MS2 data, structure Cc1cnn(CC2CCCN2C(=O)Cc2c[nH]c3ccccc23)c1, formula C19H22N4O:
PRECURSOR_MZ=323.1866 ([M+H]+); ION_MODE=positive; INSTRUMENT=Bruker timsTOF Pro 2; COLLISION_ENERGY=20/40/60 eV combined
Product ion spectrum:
77.0386 22
84.0809 316
103.0545 42
112.0761 187
130.0655 754
158.0608 96
166.1346 154
211.1235 32
241.1343 999
323.1870 270
